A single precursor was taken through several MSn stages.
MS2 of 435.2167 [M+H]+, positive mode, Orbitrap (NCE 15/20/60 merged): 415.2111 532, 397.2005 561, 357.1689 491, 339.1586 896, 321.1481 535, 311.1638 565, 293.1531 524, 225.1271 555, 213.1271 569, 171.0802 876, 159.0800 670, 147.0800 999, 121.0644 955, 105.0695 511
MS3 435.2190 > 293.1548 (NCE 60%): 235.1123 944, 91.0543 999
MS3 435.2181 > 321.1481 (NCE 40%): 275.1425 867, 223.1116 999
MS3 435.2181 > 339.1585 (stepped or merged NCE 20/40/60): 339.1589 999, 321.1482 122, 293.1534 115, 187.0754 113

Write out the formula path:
C24H32FO6+ -(C7H10O3)-> C17H22FO3+
C24H32FO6+ -(C3H11FO3)-> C21H21O3+
C24H32FO6+ -(C3H9FO2)-> C21H23O4+
1. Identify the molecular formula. C24H31FO6
2. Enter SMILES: CC1(C)OC2CC3C4CCC5=CC(=O)C=CC5(C)C4(F)C(O)CC3(C)C2(C(=O)CO)O1
3. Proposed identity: Triamcinolone acetonide
